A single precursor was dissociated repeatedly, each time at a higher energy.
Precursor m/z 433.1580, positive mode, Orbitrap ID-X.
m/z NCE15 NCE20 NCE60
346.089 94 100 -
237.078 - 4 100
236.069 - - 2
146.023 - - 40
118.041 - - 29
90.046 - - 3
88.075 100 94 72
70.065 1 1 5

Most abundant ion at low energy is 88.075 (C4H10NO+); at high energy it is 237.078 (C15H11NO2+).
ADDUCT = [M+H]+
FORMULA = C25H24N2O3S
SMILES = O=C(Nc1ccccc1C(=O)N1CCOCC1)c1ccc(CSc2ccccc2)cc1
